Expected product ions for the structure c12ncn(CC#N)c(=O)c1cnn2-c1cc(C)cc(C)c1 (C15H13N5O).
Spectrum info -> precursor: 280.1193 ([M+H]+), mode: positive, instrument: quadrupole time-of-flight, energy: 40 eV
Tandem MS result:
- 77.0381	12 [C6H5+]
- 105.0700	24 [C8H9+]
- 147.0919	13
- 159.0919	25
- 169.0763	29
- 171.0792	16
- 186.1025	42
- 187.0952	15
- 197.0715	23
- 198.0696	12
- 199.0743	21
- 212.0823	13
- 214.0978	100
- 224.0797	12
- 239.0936	13 [C13H11N4O+]
CCS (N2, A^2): 171.7
